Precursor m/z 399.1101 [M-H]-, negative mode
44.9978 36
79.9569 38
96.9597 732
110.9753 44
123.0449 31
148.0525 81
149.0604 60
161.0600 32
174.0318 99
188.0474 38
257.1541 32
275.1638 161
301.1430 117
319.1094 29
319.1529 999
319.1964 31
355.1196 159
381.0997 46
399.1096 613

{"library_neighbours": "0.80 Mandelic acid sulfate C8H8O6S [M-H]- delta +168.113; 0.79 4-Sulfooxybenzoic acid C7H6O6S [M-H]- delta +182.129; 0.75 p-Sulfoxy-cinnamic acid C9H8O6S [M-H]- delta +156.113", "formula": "C18H24O8S", "fragments": "319.1529 C18H23O5-, 275.1638 C17H23O3-, 96.9597 HO4S-", "neutral_losses": "O3S (sulfur trioxide) to 319.1529", "smiles": "CC1CCCC(O)CCCC=Cc2cc(OS(=O)(=O)O)cc(O)c2C(=O)O1", "instrument": "Orbitrap ID-X", "collision_energy": "merged NCE 20/30/60"}
